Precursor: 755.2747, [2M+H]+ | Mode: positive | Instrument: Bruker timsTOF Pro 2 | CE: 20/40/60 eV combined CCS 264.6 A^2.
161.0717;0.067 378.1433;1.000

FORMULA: C19H18F3N3O2
RDBE: 11
SMILES: Cc1[nH]c(=O)c(C#N)c(C)c1CCC(=O)N(CC(F)F)c1ccccc1F
